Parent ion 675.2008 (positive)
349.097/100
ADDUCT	[2M+Na]+
FORMULA	C18H15FN2O3
INSTRUMENT	Bruker timsTOF Pro 2
COLLISION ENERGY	20/40/60 eV combined
CCS	260.1
